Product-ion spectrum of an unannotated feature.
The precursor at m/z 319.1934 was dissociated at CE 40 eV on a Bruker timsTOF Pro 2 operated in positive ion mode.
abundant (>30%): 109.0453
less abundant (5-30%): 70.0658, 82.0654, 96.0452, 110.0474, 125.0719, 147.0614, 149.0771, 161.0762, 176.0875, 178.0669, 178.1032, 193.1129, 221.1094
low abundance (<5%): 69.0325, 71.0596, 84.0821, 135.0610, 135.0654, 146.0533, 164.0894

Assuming [M+H]+, subtracting the adduct gives 319.1934 - 1.0073 = 318.1861 Da for the neutral.
Mass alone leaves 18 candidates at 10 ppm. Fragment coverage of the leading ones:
C17H23FN4O +1.7 ppm, 97%
C14H24F2N4O2 -1.9 ppm, 65%
C10H20F2N10 +6.5 ppm, 81%
m/z 125.0719 -> C6H9N2O+ (from C17H23FN4O); no match within C10H20F2N10.
C17H23FN4O is favoured by the fragmentation data (+1.7 ppm; RDBE 8).
Fragment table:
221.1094 C12H14FN2O+, loss of C5H10N2
178.1032 C11H13FN+, loss of C6H11N3O
178.0669 C10H9FNO+, loss of C7H15N3
125.0719 C6H9N2O+, loss of C11H15FN2
109.0453 C7H6F+, loss of C10H18N4O; fluorobenzyl
Substructures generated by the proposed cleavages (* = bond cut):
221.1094 *C(=O)N1CCC(c2ccc(F)cc2)C(N)C1
125.0719 *C(=O)NC1C2CNCC21
109.0453 *C(*)c1ccc(F)cc1
Identification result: (3RS,4RS)-3-amino-N-[(1R,5S,6R)-3-azabicyclo[3.1.0]hexan-6-yl]-4-(4-fluorophenyl)piperidine-1-carboxamide (C17H23FN4O) with SMILES c1(F)ccc(C2CCN(C(=O)NC3C4CNCC43)CC2N)cc1.
